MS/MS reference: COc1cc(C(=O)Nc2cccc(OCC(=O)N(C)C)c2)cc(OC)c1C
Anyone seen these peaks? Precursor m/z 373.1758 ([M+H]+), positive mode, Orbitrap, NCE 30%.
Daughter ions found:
46.065 [5] [C2H8N+] 58.065 [29] [C3H8N+] 86.060 [9] [C4H8NO+] 153.091 [12] [C9H13O2+] 179.070 [100] [C10H11O3+] 221.092 [9] [C11H13N2O3+] 355.165 [16] [C20H23N2O4+] 373.176 [4] [C20H25N2O5+].
